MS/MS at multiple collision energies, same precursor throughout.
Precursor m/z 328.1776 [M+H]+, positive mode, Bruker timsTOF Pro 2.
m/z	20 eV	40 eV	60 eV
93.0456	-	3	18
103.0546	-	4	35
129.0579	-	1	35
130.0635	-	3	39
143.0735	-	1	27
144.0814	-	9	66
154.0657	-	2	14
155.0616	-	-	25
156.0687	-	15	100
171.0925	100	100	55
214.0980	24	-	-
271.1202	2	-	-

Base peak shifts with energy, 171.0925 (C11H11N2+) first, then 156.0687 (C10H8N2+) at the top of the ramp.
fragments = 214.0980 C12H12N3O+; 171.0925 C11H11N2+; 156.0687 C10H8N2+; 155.0616 C10H7N2+; 154.0657 C11H8N+; 129.0579 C9H7N+; 103.0546 C8H7+; 93.0456 C5H5N2+
formula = C17H21N5O2
smiles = CCN1CN(C(=O)NC(C)c2ccccc2-n2cccn2)CC1=O
name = 3-ethyl-4-oxo-N-{1-[2-(1H-pyrazol-1-yl)phenyl]ethyl}imidazolidine-1-carboxamide
